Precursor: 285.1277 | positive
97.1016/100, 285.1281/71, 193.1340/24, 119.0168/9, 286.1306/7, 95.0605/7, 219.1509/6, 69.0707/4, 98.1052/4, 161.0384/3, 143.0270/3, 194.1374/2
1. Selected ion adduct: [M+H]+
2. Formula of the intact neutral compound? C13H20N2O3S
3. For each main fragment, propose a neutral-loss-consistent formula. 193.1340 C11H17N2O+, 119.0168 C4H7O2S+, 97.1016 C7H13+
4. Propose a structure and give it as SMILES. O=S1(=O)CCC(c2noc(C3CCCCCC3)n2)C1
5. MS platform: Bruker timsTOF Pro 2
6. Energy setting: 40 eV
7. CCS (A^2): 166.2
